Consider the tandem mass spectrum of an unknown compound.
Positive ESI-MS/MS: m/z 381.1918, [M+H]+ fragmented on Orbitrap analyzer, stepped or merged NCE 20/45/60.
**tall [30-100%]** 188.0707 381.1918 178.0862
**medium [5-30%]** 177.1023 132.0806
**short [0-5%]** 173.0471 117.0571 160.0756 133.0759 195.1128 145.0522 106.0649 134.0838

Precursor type [M+H]+; M(neutral) = 381.1918 - 1.0073 = 380.1845 Da.
34 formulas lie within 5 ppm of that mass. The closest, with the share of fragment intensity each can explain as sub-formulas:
C21H24N4O3 -0.8 ppm, 100%
C16H25ClN8O +1.4 ppm, 100%
C15H25N8O2P +1.9 ppm, 100%
C14H24N10OS -2.6 ppm, 100%
C14H21FN10O2 +3.2 ppm, 100%
Parsimony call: C21H24N4O3 (-0.8 ppm, RDBE 12) beats C16H25ClN8O, which covers the fragments equally but needs more heteroatom kinds.
Identify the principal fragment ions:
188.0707 C11H10NO2+, loss of C10H15N3O
177.1023 C10H13N2O+, loss of C11H12N2O2
173.0471 C10H7NO2+, loss of C11H18N3O
132.0806 C9H10N+, loss of C12H15N3O3
117.0571 C8H7N+, loss of C13H18N3O3
Portions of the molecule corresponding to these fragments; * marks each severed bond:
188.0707 *C(=O)c1ccc2c(c1)NC(=O)C2(C)C
177.1023 *Cc1cccc(N2CCOCC2)n1
Pretty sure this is 3,3-dimethyl-N-{[6-(morpholin-4-yl)pyridin-2-yl]methyl}-2-oxo-2,3-dihydro-1H-indole-6-carboxamide, C21H24N4O3, SMILES CC1(C)C(=O)Nc2cc(C(=O)NCc3cccc(N4CCOCC4)n3)ccc21.
